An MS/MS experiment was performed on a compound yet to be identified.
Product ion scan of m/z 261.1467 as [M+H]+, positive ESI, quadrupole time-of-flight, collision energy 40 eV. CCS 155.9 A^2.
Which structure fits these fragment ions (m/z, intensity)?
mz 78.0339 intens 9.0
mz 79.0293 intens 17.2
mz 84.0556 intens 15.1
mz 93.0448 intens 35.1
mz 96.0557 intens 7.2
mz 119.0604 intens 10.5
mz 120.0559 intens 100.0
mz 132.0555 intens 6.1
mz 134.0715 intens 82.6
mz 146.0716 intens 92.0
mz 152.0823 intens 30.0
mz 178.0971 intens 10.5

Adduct [M+H]+ -> M = 261.1467 - 1.0073 = 260.1394 Da
My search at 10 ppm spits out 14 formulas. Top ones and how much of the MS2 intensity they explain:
C9H17FN6O2 -1.1 ppm, 27%
C14H19F3O +2.4 ppm, 59%
C10H21N4O2P -3.0 ppm, 27%
C12H16N6O +3.3 ppm, 100%
C16H20O3 -7.0 ppm, 83%
Discriminating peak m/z 93.0448: C12H16N6O explains as C5H5N2+; C16H20O3 has no candidate.
Best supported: C12H16N6O, mass error +3.3 ppm, RDBE 8.
Fragments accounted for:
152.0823 C7H10N3O+, loss of C5H7N3
146.0716 C8H8N3+, loss of C4H9N3O
134.0715 C7H8N3+, loss of C5H9N3O
120.0559 C6H6N3+, loss of C6H11N3O
93.0448 C5H5N2+, loss of C7H12N4O
84.0556 C3H6N3+, loss of C9H11N3O
79.0293 C4H3N2+, loss of C8H14N4O
Confirmed: COC1CC(c2nc(C)n[nH]2)N(c2cnccn2)C1 (C12H16N6O).
